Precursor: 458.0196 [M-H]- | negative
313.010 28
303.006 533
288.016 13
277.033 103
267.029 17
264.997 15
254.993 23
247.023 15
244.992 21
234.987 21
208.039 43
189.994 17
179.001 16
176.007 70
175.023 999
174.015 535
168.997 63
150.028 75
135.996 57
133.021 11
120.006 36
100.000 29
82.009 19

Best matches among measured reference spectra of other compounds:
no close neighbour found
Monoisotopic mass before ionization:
459.0277
Which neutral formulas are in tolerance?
C18H11Cl2F4N5O (-1.7 ppm), C14H11F5N3O7P (+3.0 ppm), C14H16Cl2FN3O9 (+4.6 ppm), C15H10F4N7O2PS (-4.7 ppm), C13H16ClFN3O10P (+5.0 ppm); 186 CHNOPSFCl formulas within 5 ppm
Formula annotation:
C18H11Cl2F4N5O
Assign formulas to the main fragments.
303.006 C11H4ClF4N4-, 175.023 C5H2F3N4-, 168.997 C7H3ClFN2-
What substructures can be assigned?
amide, aniline nitrogen, guanidine, benzene ring, pyrazole, trifluoromethyl, aryl fluoride
Deduced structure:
c1(F)cc(Cl)cc(NC(=Nc2cc(C(F)(F)F)[nH]n2)NC(=O)c2cccc(Cl)c2)c1
Can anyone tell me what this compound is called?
Parimifasor
Instrument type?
Orbitrap ID-X
Collision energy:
NCE 60
